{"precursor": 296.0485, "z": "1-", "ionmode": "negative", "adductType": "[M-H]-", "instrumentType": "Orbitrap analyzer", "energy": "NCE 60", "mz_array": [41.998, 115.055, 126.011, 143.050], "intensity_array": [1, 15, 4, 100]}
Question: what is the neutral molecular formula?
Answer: C17H12ClNO2
Question: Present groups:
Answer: amide, phenol, benzene ring, aryl chloride
Question: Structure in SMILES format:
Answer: O=C(Nc1ccc(Cl)cc1)c1cc2ccccc2cc1O
